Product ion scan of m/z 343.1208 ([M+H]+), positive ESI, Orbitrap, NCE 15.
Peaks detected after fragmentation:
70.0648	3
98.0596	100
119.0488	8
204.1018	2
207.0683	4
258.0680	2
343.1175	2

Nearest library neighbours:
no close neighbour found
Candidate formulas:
C19H19ClN2O2 (+0.1 ppm), C9H16F6N4O3 (+2.5 ppm), C13H14N10S (+3.4 ppm); 36 CHNOPSFCl formulas within 5 ppm
Chemical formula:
C19H19ClN2O2
Main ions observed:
207.0683 C11H12ClN2+; 119.0488 C8H7O+; 98.0596 C5H8NO+
Notes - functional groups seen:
amide; lactam; benzene ring; aryl chloride
Which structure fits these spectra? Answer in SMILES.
Cc1cccc(C(=O)N(CN2CCCC2=O)c2cccc(Cl)c2)c1
